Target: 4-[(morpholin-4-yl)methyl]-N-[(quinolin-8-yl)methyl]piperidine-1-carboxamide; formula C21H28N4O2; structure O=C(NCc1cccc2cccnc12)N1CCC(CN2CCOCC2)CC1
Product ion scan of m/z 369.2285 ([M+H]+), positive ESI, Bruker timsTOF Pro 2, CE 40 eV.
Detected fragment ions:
above 30% of base peak: 142.0658 [C10H8N+]. 5-30%: 185.0717 [C11H9N2O+], 98.0971 [C6H12N+]. below 5%: 100.0762 [C5H10NO+].
Collision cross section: 198.4
